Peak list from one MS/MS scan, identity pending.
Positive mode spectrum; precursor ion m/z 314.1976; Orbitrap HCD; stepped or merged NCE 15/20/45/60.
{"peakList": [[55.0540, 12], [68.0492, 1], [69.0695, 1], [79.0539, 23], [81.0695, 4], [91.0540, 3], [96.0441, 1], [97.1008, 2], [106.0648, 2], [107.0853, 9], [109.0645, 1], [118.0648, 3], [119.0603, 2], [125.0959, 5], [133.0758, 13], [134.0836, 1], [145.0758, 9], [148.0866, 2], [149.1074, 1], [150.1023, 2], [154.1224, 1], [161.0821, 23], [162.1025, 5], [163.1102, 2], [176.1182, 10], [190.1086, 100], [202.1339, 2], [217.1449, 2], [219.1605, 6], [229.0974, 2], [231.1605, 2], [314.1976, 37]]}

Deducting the [M+H]+ adduct from the precursor gives 314.1976 - 1.0073 = 313.1903 Da.
Formula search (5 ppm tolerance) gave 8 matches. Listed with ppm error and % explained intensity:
C17H23N5O +0.2 ppm, 99%
C14H24FN5O2 -3.4 ppm, 45%
C16H27NO5 +4.5 ppm, 27%
Selected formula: C17H23N5O (error +0.2 ppm, RDBE 9).
Explaining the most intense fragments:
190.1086 C9H12N5+, loss of C8H12O
161.0821 C8H9N4+, loss of C9H15NO
125.0959 C8H13O+, loss of C9H11N5
107.0853 C8H11+, loss of C9H13N5O
91.0540 C7H7+, loss of C10H17N5O
81.0695 C6H9+, loss of C11H15N5O
79.0539 C6H7+, loss of C11H17N5O
55.0540 C4H7+, loss of C13H17N5O
Explained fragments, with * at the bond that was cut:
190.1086 *NCc1nnnn1-c1ccc(C)cc1
161.0821 *c1nnnn1-c1ccc(C)cc1
125.0959 *C(=O)CCC1CCCC1
91.0540 *c1ccc(C)cc1
Answer: C17H23N5O, Cc1ccc(-n2nnnc2CNC(=O)CCC2CCCC2)cc1
